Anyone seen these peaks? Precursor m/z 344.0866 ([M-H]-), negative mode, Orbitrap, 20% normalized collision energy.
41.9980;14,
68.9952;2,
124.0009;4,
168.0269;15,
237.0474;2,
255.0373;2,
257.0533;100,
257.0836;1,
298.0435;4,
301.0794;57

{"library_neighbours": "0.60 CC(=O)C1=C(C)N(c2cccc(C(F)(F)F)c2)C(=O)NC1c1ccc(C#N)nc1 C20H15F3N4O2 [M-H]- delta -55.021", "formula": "C14H14F3N3O4", "diagnostic_ions": "41.9980 = cyanate", "smiles": "CCOC(=O)NC1(C(F)(F)F)NC(=O)N(c2ccc(C)cc2)C1=O"}
